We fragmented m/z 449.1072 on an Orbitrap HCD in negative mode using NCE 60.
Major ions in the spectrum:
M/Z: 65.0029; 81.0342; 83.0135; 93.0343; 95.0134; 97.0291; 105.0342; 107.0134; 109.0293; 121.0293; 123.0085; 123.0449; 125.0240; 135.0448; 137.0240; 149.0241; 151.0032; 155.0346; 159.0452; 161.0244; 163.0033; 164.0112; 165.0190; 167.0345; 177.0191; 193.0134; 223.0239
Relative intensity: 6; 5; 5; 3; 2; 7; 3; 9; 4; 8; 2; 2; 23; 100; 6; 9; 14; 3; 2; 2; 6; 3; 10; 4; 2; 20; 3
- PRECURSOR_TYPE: [M-H]-
- Provide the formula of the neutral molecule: C21H22O11
- Chemotaxonomic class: Flavonoid glycosides
- Any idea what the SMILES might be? O=C1CC(c2ccc(O)c(O)c2)Oc2cc(O)c(C3OC(CO)C(O)C(O)C3O)c(O)c21
- Name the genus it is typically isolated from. Aspalathus
